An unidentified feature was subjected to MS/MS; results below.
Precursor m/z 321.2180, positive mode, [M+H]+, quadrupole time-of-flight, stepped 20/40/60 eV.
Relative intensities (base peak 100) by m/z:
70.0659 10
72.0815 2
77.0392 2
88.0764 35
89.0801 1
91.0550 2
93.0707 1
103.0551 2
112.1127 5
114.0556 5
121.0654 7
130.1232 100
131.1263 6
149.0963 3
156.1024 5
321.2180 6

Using [M+H]+, the arithmetic 321.2180 - 1.0073 gives 320.2107 Da for M.
Candidate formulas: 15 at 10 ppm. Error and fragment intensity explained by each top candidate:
C15H29FN2O4 -1.3 ppm, 87%
C18H28N2O3 +2.3 ppm, 96%
C12H29N6O2P +5.5 ppm, 87%
C11H25FN8O2 +7.1 ppm, 87%
The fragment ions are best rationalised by C18H28N2O3 (delta +2.3 ppm, RDBE 6).
Fragment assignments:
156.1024 C8H14NO2+, loss of C10H15NO
130.1232 C7H16NO+, loss of C11H13NO2
121.0654 C8H9O+, loss of C10H20N2O2
114.0556 C5H8NO2+, loss of C13H21NO
112.1127 C7H14N+, loss of C11H15NO3
88.0764 C4H10NO+, loss of C14H19NO2
70.0659 C4H8N+, loss of C14H21NO3
Substructures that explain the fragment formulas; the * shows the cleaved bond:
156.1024 *C(=O)N1CCC(C)OC(C)C1
130.1232 *N1CCC(C)OC(C)C1
121.0654 *c1ccc(OCC)cc1
With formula C18H28N2O3, the structure that explains the spectrum is O1C(C)CCN(C(=O)NCCc2ccc(OCC)cc2)CC1C.
